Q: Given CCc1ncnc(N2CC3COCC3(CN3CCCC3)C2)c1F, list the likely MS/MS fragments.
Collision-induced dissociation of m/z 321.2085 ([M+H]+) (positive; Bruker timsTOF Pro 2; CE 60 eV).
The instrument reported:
      m/z     I [%] Annotation
=============================
   77.039         6     C6H5+
   79.054         6     C6H7+
   84.081       100   C5H10N+
  112.043         6  C5H5FN2+
  125.051        12  C6H6FN2+
  127.067        18  C6H8FN2+
  142.080         7  C6H9FN3+
  153.071        19
  154.078        30  C7H9FN3+
  156.094         5 C7H11FN3+
  168.094        43 C8H11FN3+
  177.071         6
CCS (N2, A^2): 171.6
